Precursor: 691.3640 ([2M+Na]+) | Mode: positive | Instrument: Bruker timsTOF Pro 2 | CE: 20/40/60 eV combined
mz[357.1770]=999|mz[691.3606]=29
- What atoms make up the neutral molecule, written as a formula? C16H25F3N2O2
